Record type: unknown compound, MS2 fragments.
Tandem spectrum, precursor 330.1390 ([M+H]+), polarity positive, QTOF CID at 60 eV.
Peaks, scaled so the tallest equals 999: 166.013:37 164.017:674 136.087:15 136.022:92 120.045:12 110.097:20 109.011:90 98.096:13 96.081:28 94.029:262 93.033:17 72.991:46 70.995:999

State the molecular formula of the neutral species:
C16H19N5OS
Structure, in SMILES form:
c1coc(-c2nc(CN3CCCC(Cn4cncn4)C3)cs2)c1
Compound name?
1-{[2-(furan-2-yl)-1,3-thiazol-4-yl]methyl}-3-[(1H-1,2,4-triazol-1-yl)methyl]piperidine
